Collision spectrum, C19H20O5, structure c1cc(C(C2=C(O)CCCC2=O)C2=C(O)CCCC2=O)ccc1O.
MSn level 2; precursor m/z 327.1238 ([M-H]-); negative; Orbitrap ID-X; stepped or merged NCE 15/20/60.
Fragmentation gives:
# tall, above 30% of base peak
111.0444 [C6H7O2-]	215.0706 [C13H11O3-]
# medium, 5-30%
187.0756 [C12H11O2-]
# short, below 5%
69.0339 [C4H5O-]	93.0339 [C6H5O-]	145.0650 [C10H9O-]
